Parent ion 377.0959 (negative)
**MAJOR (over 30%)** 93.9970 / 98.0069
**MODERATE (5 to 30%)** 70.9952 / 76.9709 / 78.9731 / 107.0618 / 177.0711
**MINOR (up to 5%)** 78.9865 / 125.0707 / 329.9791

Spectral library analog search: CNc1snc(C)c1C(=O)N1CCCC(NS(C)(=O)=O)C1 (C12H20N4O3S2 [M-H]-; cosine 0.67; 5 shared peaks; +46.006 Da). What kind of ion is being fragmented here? [M+HCOO]-. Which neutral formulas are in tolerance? C12H20N4O3S2 (0.0 ppm), C17H14F2N2O3 (+1.4 ppm), C13H23Cl2FO4 (+5.9 ppm), C14H24Cl2F2S (+10.0 ppm); 80 CHNOPSFCl formulas within 10 ppm. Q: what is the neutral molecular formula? C12H20N4O3S2. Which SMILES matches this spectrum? Cc1csc(CNC(=O)NC2CCCN(S(C)(=O)=O)C2)n1. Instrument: Bruker timsTOF Pro 2. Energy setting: 60 eV. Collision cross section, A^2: 187.8.
